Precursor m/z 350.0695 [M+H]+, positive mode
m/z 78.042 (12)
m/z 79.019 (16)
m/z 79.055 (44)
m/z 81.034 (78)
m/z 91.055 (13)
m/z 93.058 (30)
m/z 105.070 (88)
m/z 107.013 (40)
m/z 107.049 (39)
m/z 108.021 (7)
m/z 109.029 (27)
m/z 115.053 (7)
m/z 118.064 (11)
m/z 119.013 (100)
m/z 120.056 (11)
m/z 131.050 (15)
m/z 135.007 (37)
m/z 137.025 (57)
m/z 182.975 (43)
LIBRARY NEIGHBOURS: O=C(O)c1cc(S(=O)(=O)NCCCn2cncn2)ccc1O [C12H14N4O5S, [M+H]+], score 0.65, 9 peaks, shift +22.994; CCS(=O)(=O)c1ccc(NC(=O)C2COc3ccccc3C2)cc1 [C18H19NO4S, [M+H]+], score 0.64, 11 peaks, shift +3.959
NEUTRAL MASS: 349.0620
FORMULA: C16H15NO6S
PRECURSOR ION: C16H16NO6S+
DIAGNOSTIC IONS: 91.055 = benzyl/tropylium
GROUPS: carboxylic acid; phenol; sulfonamide; benzene ring
SMILES: O=C(O)c1cc(S(=O)(=O)N2CCOc3ccccc3C2)ccc1O
INSTRUMENT: Bruker timsTOF Pro 2
COLLISION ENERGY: 60 eV
CCS: 175.1
